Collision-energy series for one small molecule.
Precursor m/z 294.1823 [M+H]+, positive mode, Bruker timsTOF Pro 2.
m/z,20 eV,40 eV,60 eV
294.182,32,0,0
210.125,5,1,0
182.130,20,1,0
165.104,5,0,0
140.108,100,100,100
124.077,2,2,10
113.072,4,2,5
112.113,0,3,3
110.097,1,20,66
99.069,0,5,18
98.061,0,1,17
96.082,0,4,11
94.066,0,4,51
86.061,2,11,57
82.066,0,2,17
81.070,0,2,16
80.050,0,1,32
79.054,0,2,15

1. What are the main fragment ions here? 182.130 C9H16N3O+, 140.108 C8H14NO+, 124.077 C7H10NO+, 110.097 C7H12N+, 99.069 C5H9NO+, 98.061 C5H8NO+, 96.082 C6H10N+, 94.066 C6H8N+
2. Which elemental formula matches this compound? C15H23N3O3
3. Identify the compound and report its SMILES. c1(C2CCOCC2)nc(CN2CCOC(C3CC3)C2)no1
